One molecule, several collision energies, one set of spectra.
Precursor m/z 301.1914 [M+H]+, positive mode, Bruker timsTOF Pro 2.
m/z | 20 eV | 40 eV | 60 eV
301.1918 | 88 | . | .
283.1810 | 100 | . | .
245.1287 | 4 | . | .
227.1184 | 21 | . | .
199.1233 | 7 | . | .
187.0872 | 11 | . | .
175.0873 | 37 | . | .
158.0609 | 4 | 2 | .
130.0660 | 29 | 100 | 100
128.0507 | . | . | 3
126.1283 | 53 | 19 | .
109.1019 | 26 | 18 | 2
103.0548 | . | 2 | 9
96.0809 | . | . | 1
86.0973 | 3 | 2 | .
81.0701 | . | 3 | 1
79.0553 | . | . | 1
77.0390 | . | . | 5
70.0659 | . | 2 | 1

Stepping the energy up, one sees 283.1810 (C18H23N2O+) lose its lead to 130.0660 (C9H8N+).
Q: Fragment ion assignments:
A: 283.1810 C18H23N2O+; 227.1184 C14H15N2O+; 187.0872 C11H11N2O+; 175.0873 C10H11N2O+; 130.0660 C9H8N+; 126.1283 C8H16N+; 109.1019 C8H13+
Q: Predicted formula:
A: C18H24N2O2
Q: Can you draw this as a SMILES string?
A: CC1(C)CC(NC(=O)Cc2c[nH]c3ccccc23)C(C)(C)O1
